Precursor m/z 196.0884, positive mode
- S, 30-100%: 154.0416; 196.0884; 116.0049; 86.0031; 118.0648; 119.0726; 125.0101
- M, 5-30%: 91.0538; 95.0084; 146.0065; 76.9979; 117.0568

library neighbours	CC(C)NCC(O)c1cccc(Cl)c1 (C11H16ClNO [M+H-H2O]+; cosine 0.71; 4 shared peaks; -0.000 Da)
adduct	[M+H-H2O]+
neutral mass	213.0920
formula	C11H16ClNO
fragments	154.0416 C8H9ClN+; 119.0726 C8H9N+; 118.0648 C8H8N+
diagnostic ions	91.0538 = benzyl/tropylium
groups	alcohol, secondary amine, benzene ring, aryl chloride
name	Clorprenaline
smiles	CC(C)NCC(O)c1ccccc1Cl
instrument	Orbitrap ID-X
collision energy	stepped or merged NCE 20/30/60
